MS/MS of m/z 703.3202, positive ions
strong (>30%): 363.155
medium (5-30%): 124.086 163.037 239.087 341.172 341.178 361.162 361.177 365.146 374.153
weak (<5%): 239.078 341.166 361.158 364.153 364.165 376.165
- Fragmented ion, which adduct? [2M+Na]+
- Suggest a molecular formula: C17H20N6O2
- Major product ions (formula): 363.155 C17H20N6NaO2+, 124.086 C6H10N3+
- Which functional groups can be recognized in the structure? amide; methoxy; benzene ring; pyrazole
- Title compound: 3-(4-methoxyphenyl)-N-[1-(3-methyl-1H-1,2,4-triazol-5-yl)propyl]-1H-pyrazole-5-carboxamide
- Top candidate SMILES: c1cc(-c2cc(C(=O)NC(CC)c3nc(C)n[nH]3)[nH]n2)ccc1OC
- Instrument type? Bruker timsTOF Pro 2
- Collision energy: stepped 20/40/60 eV
- CCS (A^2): 271.1
